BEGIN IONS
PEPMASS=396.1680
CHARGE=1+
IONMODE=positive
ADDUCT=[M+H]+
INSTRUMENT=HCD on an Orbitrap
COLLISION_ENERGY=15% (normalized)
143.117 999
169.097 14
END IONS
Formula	C19H26ClN3O4
Precursor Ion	C19H27ClN3O4+
Fragments	143.117 C7H15N2O+
Smiles	O=C(Nc1cc(Cl)ccc1OCC1CCCO1)N1CCN2CCOCC2C1
